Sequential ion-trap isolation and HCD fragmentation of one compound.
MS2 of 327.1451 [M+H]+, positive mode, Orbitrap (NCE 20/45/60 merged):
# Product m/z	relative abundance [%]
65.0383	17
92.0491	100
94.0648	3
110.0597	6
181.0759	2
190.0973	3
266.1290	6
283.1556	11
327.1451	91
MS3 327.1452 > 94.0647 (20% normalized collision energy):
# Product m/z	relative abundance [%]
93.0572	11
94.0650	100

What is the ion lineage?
C17H19N4O3+ -(C11H11N3O3)-> C6H8N+
1. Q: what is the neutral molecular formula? C17H18N4O3
2. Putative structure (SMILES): O=C(NCc1ccnc(N2CCCC2=O)c1)OCc1cccnc1
